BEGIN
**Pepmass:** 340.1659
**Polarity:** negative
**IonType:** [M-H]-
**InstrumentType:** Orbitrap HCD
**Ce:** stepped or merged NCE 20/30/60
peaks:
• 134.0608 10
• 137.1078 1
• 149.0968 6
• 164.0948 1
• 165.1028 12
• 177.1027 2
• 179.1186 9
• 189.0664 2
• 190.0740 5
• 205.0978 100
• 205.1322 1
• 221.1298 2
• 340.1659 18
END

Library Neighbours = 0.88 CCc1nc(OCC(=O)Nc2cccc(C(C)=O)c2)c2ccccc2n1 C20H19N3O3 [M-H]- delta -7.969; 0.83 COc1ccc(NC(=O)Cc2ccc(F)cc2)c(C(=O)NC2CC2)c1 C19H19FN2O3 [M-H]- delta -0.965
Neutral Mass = 341.1739
Candidate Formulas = C11H27N5O5S (-0.3 ppm), C14H23F4N3O2 (+1.6 ppm), C19H23N3O3 (-2.2 ppm); 21 CHNOPSFCl formulas within 5 ppm
Formula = C19H23N3O3
Fragments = 205.0978 C11H13N2O2-, 165.1028 C9H13N2O-, 134.0608 C8H8NO-
Groups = amide; ketone; benzene ring; pyrimidine
Smiles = CC(=O)c1cccc(NC(=O)Cn2c(C)nc(C(C)(C)C)cc2=O)c1
